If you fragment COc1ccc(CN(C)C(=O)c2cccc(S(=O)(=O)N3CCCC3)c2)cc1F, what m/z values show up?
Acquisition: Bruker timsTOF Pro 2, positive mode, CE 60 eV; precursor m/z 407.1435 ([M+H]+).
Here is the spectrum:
above 30% of base peak | 139.0560
5-30% | 77.0387, 105.0339
below 5% | 91.0544, 96.0370, 109.0451, 124.0321
Ion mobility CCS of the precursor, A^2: 197.2
